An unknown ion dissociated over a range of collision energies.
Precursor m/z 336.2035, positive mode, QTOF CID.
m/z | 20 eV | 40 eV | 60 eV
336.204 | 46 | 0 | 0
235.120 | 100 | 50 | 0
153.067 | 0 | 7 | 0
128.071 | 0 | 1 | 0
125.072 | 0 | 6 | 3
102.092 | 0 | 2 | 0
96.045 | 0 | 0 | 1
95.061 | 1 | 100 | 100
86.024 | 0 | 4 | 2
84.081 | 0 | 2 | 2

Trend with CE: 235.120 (C11H15N4O2+) dominant early, 95.061 (C5H7N2+) dominant late.
Q: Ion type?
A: [M+H]+
Q: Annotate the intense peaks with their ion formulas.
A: 235.120 C11H15N4O2+, 95.061 C5H7N2+
Q: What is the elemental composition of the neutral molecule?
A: C16H25N5O3
Q: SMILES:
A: CC1CC(O)CN1C(=O)NC1CCCN(Cc2nccn2C)C1=O
